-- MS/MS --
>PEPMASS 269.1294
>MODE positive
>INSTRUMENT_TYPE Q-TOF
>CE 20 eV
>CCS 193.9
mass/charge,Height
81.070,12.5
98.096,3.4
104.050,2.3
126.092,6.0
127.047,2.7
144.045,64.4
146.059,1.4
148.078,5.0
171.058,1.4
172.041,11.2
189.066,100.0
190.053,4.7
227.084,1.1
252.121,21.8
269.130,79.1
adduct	[M+H-NH3]+
formula	C16H19N3O2
fragments	189.066 C10H9N2O2+; 172.041 C10H6NO2+; 144.045 C9H6NO+; 126.092 C7H12NO+; 81.070 C6H9+
smiles	NC1CCC(NC(=O)c2cc(-c3ccccc3)on2)CC1
